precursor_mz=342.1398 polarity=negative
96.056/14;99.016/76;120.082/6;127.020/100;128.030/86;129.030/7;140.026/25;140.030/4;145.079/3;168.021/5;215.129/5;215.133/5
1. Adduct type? [M-H]-
2. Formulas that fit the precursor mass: C17H21N5OS (+1.2 ppm), C14H28ClFNO3P (-2.5 ppm), C12H16F3N9 (-2.9 ppm), C13H27ClFN3O2S (-7.5 ppm), C9H22FN7O4S (+9.5 ppm); 49 CHNOPSFCl formulas within 10 ppm
3. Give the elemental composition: C17H21N5OS
4. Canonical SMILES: CCc1nnc(SCC(=O)N(CCC#N)c2cc(C)cc(C)c2)[nH]1
5. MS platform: Bruker timsTOF Pro 2
6. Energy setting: 60 eV
7. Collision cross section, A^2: 181.5
